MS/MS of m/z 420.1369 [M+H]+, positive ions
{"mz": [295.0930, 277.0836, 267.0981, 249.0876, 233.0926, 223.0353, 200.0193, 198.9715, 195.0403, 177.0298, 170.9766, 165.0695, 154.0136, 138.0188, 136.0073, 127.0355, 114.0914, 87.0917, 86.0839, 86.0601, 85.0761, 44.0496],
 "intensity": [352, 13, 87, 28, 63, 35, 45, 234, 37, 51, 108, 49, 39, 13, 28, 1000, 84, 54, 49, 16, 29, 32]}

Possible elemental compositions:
C11H21F4N9S2 (-0.3 ppm), C20H19F2N3O5 (+0.8 ppm), C15H20ClF2N7O3 (+2.9 ppm); 93 CHNOPSFCl formulas within 5 ppm
Elemental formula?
C20H19F2N3O5
Any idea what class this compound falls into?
Organoheterocyclic compounds > Pyridines and derivatives > Pyridinecarboxylic acids and derivatives
In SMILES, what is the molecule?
CC1CCOC2Cn3cc(C(=O)NCc4ccc(F)cc4F)c(=O)c(O)c3C(=O)N12
Identified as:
Dolutegravir
Which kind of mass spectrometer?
Orbitrap ID-X
Which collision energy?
NCE 60%
